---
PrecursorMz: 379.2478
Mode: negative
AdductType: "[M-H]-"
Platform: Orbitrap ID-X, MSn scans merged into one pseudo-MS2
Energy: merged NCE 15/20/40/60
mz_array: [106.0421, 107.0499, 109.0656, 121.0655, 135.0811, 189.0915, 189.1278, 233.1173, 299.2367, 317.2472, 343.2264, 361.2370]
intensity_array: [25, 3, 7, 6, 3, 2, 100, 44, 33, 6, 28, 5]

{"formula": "C22H36O5", "fragments": "299.2367 C21H31O-, 233.1173 C14H17O3-, 189.1278 C13H17O-", "smiles": "CCCCC(C)CC(O)C=CC1C(O)CC(=O)C1CCCCC=CC(=O)O", "name": "Limaprost"}
